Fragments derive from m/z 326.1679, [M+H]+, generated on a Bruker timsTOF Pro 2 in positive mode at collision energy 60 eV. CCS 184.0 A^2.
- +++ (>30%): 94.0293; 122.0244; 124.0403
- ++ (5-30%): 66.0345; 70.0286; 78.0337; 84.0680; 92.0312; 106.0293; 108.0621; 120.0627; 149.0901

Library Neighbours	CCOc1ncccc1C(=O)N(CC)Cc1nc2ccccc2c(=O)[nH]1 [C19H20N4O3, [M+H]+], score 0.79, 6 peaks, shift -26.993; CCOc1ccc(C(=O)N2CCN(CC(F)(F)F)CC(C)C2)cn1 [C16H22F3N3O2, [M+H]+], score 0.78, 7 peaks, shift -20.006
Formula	C16H21F2N3O2
Precursor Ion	C16H22F2N3O2+
Fragments	124.0403 C6H6NO2+; 122.0244 C6H4NO2+; 120.0627 C5H8F2N+; 94.0293 C5H4NO+; 70.0286 C3H4NO+
Groups	amide, tertiary amine, pyridine, piperazine
Smiles	O=C(c1ccc(OCC2CC2)nc1)N1CCN(CC(F)F)CC1
